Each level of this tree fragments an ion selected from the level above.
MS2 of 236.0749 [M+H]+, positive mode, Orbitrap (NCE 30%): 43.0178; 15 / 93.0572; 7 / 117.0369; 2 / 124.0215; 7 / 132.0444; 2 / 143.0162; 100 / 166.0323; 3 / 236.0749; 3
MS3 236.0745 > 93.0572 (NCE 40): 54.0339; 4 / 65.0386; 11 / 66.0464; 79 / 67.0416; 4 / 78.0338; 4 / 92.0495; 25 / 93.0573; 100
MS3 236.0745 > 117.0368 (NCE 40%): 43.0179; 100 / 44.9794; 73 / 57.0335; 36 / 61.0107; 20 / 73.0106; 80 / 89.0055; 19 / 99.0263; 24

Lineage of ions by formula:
C12H14NO2S+ -(C6H7O2S)-> C6H7N+
C12H14NO2S+ -(C7H5NO)-> C5H9OS+
Question: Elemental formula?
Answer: C12H13NO2S
Question: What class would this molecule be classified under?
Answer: Anilides
Question: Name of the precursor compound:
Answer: Carboxin
Question: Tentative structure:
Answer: N(C(=O)C1=C(C)OCCS1)c1ccccc1
